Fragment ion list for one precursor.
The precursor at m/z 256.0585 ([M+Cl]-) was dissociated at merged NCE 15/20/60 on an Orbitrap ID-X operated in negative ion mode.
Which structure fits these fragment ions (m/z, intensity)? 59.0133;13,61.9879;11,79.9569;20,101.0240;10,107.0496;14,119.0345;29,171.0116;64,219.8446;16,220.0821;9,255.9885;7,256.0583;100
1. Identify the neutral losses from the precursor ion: ClH (hydrogen chloride) to 220.0821
2. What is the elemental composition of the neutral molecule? C8H15NO6
3. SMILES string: CC(=O)NC1C(O)OC(CO)C(O)C1O
